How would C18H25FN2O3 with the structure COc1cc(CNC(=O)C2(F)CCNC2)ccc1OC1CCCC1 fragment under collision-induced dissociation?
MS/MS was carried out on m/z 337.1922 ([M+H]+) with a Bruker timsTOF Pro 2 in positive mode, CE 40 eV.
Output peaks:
strong (>30%): 137.0608
medium (5-30%): 122.0368 [C7H6O2+]
weak (<5%): 94.0421
